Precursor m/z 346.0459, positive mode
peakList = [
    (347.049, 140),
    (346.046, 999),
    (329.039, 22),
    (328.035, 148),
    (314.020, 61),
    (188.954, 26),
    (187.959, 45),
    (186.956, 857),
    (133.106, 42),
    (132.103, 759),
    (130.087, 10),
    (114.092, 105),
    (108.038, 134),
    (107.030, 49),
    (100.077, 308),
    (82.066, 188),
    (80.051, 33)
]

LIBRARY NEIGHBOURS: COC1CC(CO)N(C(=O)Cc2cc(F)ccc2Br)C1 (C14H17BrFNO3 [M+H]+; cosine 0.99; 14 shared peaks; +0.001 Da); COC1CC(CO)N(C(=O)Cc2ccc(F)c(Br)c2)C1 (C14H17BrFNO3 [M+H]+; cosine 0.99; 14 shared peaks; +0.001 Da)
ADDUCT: [M+H]+
FORMULA: C14H17BrFNO3
NEUTRAL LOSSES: H2O (water) to 328.035
GROUPS: amide, alcohol, methoxy, benzene ring, pyrrolidine, aryl fluoride, aryl bromide
SMILES: c1(CC(=O)N2CC(OC)CC2CO)ccc(Br)c(F)c1
NAME: 2-(4-bromo-3-fluorophenyl)-1-[(2S,4R)-2-(hydroxymethyl)-4-methoxypyrrolidin-1-yl]ethan-1-one
INSTRUMENT: Bruker timsTOF Pro 2
COLLISION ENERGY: 20/40/60 eV combined
CCS: 169.4
